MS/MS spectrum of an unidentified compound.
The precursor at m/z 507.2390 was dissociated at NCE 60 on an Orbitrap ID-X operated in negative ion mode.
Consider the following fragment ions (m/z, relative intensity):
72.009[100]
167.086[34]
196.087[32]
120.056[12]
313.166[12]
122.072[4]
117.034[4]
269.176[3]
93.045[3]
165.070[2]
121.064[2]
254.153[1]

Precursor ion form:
[M-H]-
Top-ranked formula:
C31H32N4O3
Suggested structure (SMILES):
Cc1cc(Cn2cnc3c2CC(C(=O)O)N(C(=O)C(c2ccccc2)c2ccccc2)C3)ccc1N(C)C
